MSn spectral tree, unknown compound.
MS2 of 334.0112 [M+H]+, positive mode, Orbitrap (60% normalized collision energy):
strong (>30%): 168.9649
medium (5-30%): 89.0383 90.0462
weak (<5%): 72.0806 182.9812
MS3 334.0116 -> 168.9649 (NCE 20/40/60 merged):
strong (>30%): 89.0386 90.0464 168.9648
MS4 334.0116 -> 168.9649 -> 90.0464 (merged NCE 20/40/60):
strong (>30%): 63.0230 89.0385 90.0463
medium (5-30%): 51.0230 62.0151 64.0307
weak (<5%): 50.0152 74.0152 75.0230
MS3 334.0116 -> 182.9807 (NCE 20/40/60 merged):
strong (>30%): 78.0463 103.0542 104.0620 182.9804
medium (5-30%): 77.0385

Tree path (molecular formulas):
C12H17BrNO3S+ -(C5H11NO3S)-> C7H6Br+ -(Br)-> C7H6+
Q: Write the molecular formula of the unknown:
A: C12H16BrNO3S
Q: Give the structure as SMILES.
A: CCN(C)C(=O)CS(=O)(=O)Cc1ccc(Br)cc1
